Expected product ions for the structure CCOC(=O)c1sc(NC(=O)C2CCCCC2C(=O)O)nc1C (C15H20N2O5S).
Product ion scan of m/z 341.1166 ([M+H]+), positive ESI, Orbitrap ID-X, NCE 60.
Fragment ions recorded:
strong (>30%): 81.0695 159.0222
medium (5-30%): 79.0540 109.0646 115.0321 141.0117 185.0017 187.0539
weak (<5%): 213.0338
